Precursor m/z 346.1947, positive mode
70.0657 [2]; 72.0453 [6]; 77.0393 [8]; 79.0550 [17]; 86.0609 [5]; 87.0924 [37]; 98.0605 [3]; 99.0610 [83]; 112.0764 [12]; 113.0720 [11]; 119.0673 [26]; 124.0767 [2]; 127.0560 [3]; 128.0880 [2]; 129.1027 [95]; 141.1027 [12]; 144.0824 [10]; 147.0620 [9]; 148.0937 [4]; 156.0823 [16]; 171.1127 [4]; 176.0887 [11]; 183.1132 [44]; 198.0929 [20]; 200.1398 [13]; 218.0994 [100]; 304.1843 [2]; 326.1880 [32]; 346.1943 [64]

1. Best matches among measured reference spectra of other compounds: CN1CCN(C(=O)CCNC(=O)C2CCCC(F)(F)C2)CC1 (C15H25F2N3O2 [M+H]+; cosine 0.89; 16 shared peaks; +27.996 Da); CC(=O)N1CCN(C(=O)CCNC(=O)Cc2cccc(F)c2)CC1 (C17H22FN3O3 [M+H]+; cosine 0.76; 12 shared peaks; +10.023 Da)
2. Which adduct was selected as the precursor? [M+H]+
3. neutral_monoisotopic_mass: 345.1864
4. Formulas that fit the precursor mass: C13H26F3N3O4 (-0.3 ppm), C17H29FNO3P (+1.5 ppm), C16H25F2N3O3 (+3.0 ppm); 38 CHNOPSFCl formulas within 10 ppm
5. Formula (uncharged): C16H25F2N3O3
6. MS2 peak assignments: 218.0994 C10H14F2NO2+, 129.1027 C6H13N2O+, 99.0610 C6H8F+
7. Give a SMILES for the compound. CC(=O)N1CCN(C(=O)CCNC(=O)C2CCC(F)(F)CC2)CC1
8. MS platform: Bruker timsTOF Pro 2
9. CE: 20/40/60 eV combined
10. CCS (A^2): 186.1
